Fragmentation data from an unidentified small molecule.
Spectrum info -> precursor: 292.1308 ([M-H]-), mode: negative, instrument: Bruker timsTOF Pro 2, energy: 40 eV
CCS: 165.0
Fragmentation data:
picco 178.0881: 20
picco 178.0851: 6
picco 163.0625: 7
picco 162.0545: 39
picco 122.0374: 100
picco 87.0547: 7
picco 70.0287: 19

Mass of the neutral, [M-H]- basis: 292.1308 + 1.0073 = 293.1381 Da
Formula: C14H19N3O4, +1.8 ppm, RDBE 7 (one of 20 candidates at 10 ppm).
Subformula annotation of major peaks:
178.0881 C10H12NO2-, loss of C4H6N2O2
162.0545 C9H8NO2-, loss of C5H10N2O2
122.0374 C5H4N3O-, loss of C9H14O3
87.0547 C3H7N2O-, loss of C11H11NO3
70.0287 C3H4NO-, loss of C11H14N2O3
Which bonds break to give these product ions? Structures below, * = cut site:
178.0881 *NC1COc2c(cccc2OC)C1
162.0545 *NC1COc2c(cccc2O*)C1
87.0547 *NCCC(N)=O
70.0287 *CCC(N)=O
Confirmed: COc1cccc2c1OCC(NC(=O)NCCC(N)=O)C2 (C14H19N3O4).
